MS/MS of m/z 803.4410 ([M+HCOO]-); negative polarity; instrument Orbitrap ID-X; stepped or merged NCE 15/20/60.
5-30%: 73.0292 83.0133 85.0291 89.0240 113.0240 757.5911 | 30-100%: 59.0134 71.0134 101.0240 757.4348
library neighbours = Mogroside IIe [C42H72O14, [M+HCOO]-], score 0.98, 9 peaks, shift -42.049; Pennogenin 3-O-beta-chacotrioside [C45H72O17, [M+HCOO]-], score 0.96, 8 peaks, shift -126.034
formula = C39H66O14
fragments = 757.4348 C39H65O14-, 101.0240 C4H5O3-, 59.0134 C2H3O2-
neutral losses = CH2O2 (formic acid from the adduct) to 757.4348
class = Lipids and lipid-like molecules / Steroids and steroid derivatives
smiles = CC(C)CCC1(O)OC2C(O)C3C4CCC5CC(OC6OC(CO)C(O)C(O)C6OC6OC(CO)C(O)C(O)C6O)CCC5(C)C4CCC3(C)C2C1C
name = Anemarrhenasaponin I
reported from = Anemarrhena asphodeloides
